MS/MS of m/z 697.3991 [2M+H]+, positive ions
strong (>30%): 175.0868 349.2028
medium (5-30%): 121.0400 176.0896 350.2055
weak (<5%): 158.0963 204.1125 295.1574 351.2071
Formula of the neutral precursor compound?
C21H24N4O
Structure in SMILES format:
Cc1ccc2[nH]cc(CCNC(=O)c3ccc(NCC4CC4)nc3)c2c1
Instrument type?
Bruker timsTOF Pro 2
Which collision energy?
stepped 20/40/60 eV
CCS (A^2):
265.0
